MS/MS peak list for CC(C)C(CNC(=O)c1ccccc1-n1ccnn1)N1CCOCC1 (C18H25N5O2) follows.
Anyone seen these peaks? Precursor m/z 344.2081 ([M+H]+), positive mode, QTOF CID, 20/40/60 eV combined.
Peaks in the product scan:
100.0760 | 75
116.0498 | 56
143.0606 | 15
144.0447 | 79
156.1389 | 15
161.0716 | 37
173.0715 | 16
344.2087 | 100
